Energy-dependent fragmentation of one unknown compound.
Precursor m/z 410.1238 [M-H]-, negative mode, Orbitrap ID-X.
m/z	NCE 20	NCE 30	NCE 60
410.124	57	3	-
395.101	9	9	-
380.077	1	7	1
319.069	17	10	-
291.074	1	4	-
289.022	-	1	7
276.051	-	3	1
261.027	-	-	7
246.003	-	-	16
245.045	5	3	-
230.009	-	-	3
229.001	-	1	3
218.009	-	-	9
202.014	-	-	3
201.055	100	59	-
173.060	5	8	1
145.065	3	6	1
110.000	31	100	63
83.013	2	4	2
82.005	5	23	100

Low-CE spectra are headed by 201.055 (C12H9O3-); high-CE spectra are headed by 82.005 (C4H2O2-).
1. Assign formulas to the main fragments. 319.069 C15H13NO7-, 201.055 C12H9O3-, 110.000 C5H2O3-, 82.005 C4H2O2-
2. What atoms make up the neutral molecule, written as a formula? C22H21NO7
3. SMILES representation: COc1cc(NC(=O)c2cc(=O)c(OCc3ccccc3)co2)cc(OC)c1OC
